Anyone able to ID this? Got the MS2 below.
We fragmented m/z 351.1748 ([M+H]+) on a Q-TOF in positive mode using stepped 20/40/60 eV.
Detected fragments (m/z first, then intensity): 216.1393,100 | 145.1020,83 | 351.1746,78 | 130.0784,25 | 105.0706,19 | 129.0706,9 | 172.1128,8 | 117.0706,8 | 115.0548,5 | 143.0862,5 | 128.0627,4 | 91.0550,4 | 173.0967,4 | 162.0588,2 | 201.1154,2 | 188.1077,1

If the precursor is [M+H]+, then M = 351.1748 - 1.0073 = 350.1675 Da.
50 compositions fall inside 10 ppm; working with C18H26N2O3S (+3.2 ppm; RDBE 7).
Consistent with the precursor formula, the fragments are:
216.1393 C14H18NO+, loss of C4H9NO2S
145.1020 C11H13+, loss of C7H14N2O3S
130.0784 C10H10+, loss of C8H17N2O3S
129.0706 C10H9+, loss of C8H18N2O3S
105.0706 C8H9+, loss of C10H18N2O3S
Substructures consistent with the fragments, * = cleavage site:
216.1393 *CCNC(=O)C1(c2cc(C)cc(C)c2)CC1
145.1020 *C1(c2cc(C)cc(C)c2)CC1
105.0706 *c1cc(C)cc(C)c1
All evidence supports C18H26N2O3S with the connectivity Cc1cc(C)cc(C2(C(=O)NCCN3CCS(=O)(=O)CC3)CC2)c1.
